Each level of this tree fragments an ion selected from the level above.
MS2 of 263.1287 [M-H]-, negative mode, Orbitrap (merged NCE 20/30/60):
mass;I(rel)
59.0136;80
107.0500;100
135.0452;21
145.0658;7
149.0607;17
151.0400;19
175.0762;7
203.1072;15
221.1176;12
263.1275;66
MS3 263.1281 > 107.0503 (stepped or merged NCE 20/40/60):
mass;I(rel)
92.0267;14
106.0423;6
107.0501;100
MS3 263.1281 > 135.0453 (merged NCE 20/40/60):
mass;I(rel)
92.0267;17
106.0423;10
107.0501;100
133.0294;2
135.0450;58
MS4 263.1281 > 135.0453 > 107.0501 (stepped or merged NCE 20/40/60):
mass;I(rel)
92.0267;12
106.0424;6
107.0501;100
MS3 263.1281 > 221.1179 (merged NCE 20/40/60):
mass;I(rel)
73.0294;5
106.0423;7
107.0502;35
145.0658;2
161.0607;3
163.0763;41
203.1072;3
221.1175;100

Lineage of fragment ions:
C15H19O4- -(C8H12O3)-> C7H7O-
C15H19O4- -(C7H12O2)-> C8H7O2- -(CO)-> C7H7O-
C15H19O4- -(C2H2O)-> C13H17O3-
Q: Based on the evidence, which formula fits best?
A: C15H20O4
Q: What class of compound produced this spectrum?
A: Prenol lipids / Sesquiterpenoids
Q: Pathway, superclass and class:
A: Terpenoids; Meroterpenoids
Q: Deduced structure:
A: Cc1ccc(C(C)(O)C(=O)C=CC(C)(C)O)c(O)c1
Q: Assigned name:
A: Ligustiphenol
Q: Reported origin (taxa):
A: Ostericum grosseserratum
